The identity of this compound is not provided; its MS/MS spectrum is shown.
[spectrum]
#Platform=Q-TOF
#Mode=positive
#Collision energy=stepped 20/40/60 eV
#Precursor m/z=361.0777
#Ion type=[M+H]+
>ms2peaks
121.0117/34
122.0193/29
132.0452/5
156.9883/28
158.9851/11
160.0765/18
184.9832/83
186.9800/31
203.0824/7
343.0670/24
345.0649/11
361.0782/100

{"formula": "C18H17ClN2O2S", "groups": "amide; lactam; thioether; benzene ring; aryl chloride", "smiles": "CSc1ccc(Cl)c(C(=O)Nc2cccc(N3CCCC3=O)c2)c1"}
